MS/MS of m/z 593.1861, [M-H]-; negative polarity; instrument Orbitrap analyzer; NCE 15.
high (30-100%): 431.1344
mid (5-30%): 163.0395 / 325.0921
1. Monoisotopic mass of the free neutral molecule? 594.1949
2. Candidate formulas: C28H36ClF5N2S2 (+0.9 ppm), C28H34O14 (-2.5 ppm), C38H27FN2O4 (-3.5 ppm); 394 CHNOPSFCl formulas within 5 ppm
3. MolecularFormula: C28H34O14
4. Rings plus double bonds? 12
5. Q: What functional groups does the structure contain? ester, alcohol, glycoside, benzene ring
6. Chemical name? Shancigusin I
7. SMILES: O=C(C=Cc1ccc(OC2OC(CO)C(O)C(O)C2O)cc1)OCc1ccc(OC2OC(CO)C(O)C(O)C2O)cc1
